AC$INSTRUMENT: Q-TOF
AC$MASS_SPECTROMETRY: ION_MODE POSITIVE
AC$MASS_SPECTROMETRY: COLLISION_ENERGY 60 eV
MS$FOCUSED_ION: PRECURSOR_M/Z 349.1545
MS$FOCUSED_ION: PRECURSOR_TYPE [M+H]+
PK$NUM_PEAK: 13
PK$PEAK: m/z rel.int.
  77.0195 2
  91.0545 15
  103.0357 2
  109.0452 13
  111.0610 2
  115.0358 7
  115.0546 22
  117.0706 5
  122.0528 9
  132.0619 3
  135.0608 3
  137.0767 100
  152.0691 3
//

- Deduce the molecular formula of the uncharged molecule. C16H20F4N2O2
- Connectivity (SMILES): Cc1cc(CNC(=O)N2CCC(O)(C(F)(F)F)CC2)cc(C)c1F
